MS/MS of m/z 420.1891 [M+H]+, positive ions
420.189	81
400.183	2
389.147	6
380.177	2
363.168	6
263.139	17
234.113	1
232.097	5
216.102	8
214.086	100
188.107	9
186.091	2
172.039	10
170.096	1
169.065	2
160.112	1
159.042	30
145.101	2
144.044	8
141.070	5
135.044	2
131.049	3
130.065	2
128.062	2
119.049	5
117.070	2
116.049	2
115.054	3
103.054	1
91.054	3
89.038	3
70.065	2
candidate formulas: C22H24F3N3O2 (-0.6 ppm), C12H31ClN7O5P (+1.3 ppm), C16H30Cl2F3N5 (-2.9 ppm), C17H27F2N5O3S (+3.7 ppm); 63 CHNOPSFCl formulas within 5 ppm
formula: C22H24F3N3O2
name: N-METHYL-3-[3-({[4-(TRIFLUOROMETHYL)PHENYL]METHYL}CARBAMOYL)PHENYL]PIPERIDINE-1-CARBOXAMIDE
smiles: CNC(=O)N1CCCC(c2cccc(C(=O)NCc3ccc(C(F)(F)F)cc3)c2)C1
instrument: Orbitrap ID-X, MSn scans merged into one pseudo-MS2
collision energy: stepped or merged NCE 15/20/30/40/60
